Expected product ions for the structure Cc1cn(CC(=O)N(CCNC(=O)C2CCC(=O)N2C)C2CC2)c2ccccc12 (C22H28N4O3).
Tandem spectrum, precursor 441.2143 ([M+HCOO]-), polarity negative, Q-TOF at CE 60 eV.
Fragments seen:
Big peaks, >30%: 141.067, 224.140
Mid-size peaks, 5-30%: 130.066, 167.083, 170.061, 181.086, 227.118
Small peaks, <5%: 98.061, 110.061, 155.037, 222.126
Ion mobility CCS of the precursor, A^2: 209.2
